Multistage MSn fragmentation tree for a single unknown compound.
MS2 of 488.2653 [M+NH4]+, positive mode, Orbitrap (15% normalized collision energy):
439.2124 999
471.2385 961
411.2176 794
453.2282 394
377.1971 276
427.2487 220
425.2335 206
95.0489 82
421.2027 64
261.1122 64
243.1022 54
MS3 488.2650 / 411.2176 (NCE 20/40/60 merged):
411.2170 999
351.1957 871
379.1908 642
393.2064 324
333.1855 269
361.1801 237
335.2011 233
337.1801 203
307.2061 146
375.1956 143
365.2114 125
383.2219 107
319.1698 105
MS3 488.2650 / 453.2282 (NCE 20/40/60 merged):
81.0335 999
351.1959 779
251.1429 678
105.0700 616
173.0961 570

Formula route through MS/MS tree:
C27H38NO7+, minus C2H7NO2 gives C25H31O5+
C27H38NO7+, minus H5NO gives C27H33O6+
Formula: C27H34O7
Class: Lipids and lipid-like molecules > Prenol lipids > Triterpenoids
Name: Methyl angolensate
Smiles: O=C1CC2OC34CC(=O)OC(c5ccoc5)C3(C)CCC(C4=C)C2(C)C(CC(=O)OC)C1(C)C
Main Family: Meliaceae
